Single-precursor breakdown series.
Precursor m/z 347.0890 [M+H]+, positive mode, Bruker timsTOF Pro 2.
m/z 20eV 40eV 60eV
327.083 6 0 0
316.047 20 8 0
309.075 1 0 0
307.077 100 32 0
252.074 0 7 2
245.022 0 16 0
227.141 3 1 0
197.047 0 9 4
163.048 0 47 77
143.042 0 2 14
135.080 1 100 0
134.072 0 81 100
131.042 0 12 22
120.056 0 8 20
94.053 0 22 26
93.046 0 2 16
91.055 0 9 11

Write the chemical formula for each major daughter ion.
316.047 C13H10ClF3N3O+, 307.077 C14H13ClFN4O+, 163.048 C6H6F3N2+, 94.053 C5H6N2+
Determine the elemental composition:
C14H14ClF3N4O
Give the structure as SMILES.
CNC(=O)c1ccc(Cl)c(NCc2cc(C(F)(F)F)nn2C)c1
